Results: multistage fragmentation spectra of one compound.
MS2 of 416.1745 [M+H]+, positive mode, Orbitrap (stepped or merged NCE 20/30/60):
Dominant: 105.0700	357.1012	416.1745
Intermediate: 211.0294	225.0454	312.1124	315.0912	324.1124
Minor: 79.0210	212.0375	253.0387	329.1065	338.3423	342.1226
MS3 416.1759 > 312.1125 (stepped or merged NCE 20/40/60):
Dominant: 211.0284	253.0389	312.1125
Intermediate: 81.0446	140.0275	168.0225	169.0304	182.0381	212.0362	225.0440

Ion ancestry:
C20H26N5O3S+ -(C8H8)-> C12H18N5O3S+
Question: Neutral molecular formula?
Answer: C20H25N5O3S
Question: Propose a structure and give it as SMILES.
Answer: CCCNC(=O)CSc1nc2c(c(=O)n(Cc3ccc(C)cc3)c(=O)n2C)n1C
